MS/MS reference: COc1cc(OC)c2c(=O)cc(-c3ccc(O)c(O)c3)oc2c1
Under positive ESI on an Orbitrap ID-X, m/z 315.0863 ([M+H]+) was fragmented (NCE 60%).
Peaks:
# > 30 %
271.0602 [C15H11O5+] 300.0629 [C16H12O6+]
# 5–30 %
299.0551 [C16H11O6+] 257.0444 [C14H9O5+] 270.0524 [C15H10O5+] 137.0233 155.0338 272.0681 [C15H12O5+] 242.0573 [C14H10O4+] 135.0440
# ≤ 5 %
315.0863 [C17H15O6+] 108.0205 [C6H4O2+]
